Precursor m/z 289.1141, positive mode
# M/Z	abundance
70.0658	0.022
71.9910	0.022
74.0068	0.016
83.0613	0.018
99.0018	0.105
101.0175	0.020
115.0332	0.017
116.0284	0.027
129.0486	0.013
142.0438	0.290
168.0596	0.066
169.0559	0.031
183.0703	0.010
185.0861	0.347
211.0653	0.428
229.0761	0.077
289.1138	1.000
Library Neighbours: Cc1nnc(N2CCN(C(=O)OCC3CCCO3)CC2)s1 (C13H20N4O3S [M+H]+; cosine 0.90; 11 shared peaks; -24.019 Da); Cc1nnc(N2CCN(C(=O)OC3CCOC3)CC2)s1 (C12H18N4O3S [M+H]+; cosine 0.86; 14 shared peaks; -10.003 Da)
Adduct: [M+H]+
Candidate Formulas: C9H20O10 (+4.1 ppm), C11H17FN4O2S (+4.2 ppm), C14H19F2O2P (-7.8 ppm); 37 CHNOPSFCl formulas within 10 ppm
Formula: C11H17FN4O2S
Smiles: Cc1nnc(N2CCN(C(=O)OCCCF)CC2)s1
Instrument: Bruker timsTOF Pro 2
Collision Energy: 20/40/60 eV combined
